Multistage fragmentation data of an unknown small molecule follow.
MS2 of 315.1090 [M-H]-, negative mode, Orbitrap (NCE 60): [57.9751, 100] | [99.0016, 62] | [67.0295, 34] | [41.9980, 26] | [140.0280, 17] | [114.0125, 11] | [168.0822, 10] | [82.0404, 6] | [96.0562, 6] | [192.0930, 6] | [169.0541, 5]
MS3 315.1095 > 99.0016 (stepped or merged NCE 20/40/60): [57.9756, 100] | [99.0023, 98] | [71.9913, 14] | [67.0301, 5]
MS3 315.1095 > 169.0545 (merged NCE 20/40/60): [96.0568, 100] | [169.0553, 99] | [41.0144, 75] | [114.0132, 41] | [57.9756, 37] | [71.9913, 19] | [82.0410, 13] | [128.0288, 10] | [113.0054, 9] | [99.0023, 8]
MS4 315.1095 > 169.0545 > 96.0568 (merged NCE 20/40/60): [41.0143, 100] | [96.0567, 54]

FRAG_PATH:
C13H17F2N4OS- -(C10H14F2N2O)-> C3H3N2S-
C13H17F2N4OS- -(C7H8F2O)-> C6H9N4S-
1. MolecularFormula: C13H18F2N4OS
2. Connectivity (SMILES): C1C(NC(=O)C2CCC(F)(F)CC2)CN1c1nnc(C)s1
3. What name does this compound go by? 4,4-Difluoro-N-[1-(5-methyl-1,3,4-thiadiazol-2-yl)azetidin-3-yl]cyclohexane-1-carboxamide
